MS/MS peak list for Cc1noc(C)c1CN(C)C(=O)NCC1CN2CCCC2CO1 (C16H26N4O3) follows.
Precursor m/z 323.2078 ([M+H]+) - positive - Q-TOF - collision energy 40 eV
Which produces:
m/z|RA|ion
183.113|999|C9H15N2O2+
110.061|326|C6H8NO+
140.108|226|C8H14NO+
68.050|156|C4H6N+
138.092|148|C8H12NO+
122.097|125|C8H12N+
98.097|70|C6H12N+
114.092|43|C6H12NO+
157.134|42|C8H17N2O+
96.081|41|C6H10N+
84.081|30|C5H10N+
110.097|28|C7H12N+
112.113|25|C7H14N+
CCS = 168.2
